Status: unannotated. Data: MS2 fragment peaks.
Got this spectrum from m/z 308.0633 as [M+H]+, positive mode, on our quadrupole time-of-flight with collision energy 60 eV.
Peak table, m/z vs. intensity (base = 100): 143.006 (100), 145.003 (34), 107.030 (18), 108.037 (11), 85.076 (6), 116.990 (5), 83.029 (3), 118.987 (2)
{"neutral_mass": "307.0558", "precursor_ion": "C11H16ClFN3O2S+", "formula": "C11H15ClFN3O2S", "rdbe": "5", "smiles": "NS(=O)(=O)N1CCN(Cc2c(F)cccc2Cl)CC1", "name": "4-[(2-chloro-6-fluorophenyl)methyl]piperazine-1-sulfonamide"}
